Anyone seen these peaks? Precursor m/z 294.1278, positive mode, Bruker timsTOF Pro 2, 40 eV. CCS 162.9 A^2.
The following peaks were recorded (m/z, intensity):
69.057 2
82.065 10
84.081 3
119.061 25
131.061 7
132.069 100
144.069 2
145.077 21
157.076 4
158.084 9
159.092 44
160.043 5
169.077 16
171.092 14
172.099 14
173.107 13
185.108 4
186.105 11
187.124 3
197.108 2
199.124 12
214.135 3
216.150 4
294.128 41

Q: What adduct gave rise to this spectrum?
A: [M+H]+
Q: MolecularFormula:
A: C14H19N3O2S
Q: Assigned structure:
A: CS(=O)(=O)N1CCC(Cc2nc3ccccc3[nH]2)CC1
